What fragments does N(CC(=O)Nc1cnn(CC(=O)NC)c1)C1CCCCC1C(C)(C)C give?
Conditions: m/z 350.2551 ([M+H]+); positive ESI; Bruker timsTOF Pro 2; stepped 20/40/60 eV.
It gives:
69.0448 3 C3H5N2+
83.0856 16 C6H11+
96.0559 36 C4H6N3+
97.1011 2 C7H13+
153.0779 2 C6H9N4O+
155.0934 82 C6H11N4O+
212.1151 100 C8H14N5O2+
350.2555 60 C18H32N5O2+
